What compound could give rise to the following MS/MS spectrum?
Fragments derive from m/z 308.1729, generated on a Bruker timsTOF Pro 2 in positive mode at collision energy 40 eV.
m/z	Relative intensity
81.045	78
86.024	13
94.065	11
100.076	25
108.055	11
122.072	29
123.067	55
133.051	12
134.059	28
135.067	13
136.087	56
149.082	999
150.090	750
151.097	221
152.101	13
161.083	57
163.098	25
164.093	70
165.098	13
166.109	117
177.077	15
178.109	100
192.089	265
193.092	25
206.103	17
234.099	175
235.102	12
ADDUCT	[M+H]+
NEUTRAL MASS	307.1644
PRECURSOR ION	C14H22N5O3+
FRAGMENTS	234.099 C10H12N5O2+; 192.089 C8H10N5O+; 178.109 C8H12N5+; 166.109 C7H12N5+; 149.082 C7H9N4+
FORMULA	C14H21N5O3
RDBE	7
GROUPS	carboxylic acid; amide; pyrazole
SMILES	CCc1nn(C)c2[nH]nc(NC(=O)C(C(=O)O)C(C)(C)C)c12
